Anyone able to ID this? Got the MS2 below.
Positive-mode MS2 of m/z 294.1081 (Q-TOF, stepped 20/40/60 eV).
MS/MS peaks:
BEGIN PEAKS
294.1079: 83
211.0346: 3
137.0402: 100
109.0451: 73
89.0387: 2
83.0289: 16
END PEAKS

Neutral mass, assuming [M+H]+: 294.1081 - 1.0073 = 293.1008 Da.
Formula: C14H16FN3OS, +3.5 ppm, RDBE 8 (one of 35 candidates at 10 ppm).
Explained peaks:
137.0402 C8H6FO+, loss of C6H11N3S
109.0451 C7H6F+, loss of C7H11N3OS; fluorobenzyl
Portions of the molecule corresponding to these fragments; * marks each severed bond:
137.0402 *C(=O)c1ccc(F)c(C)c1
109.0451 *c1ccc(F)c(C)c1
Identified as Cc1cc(C(=O)Nc2nc(C(C)(C)C)ns2)ccc1F (molecular formula C14H16FN3OS).
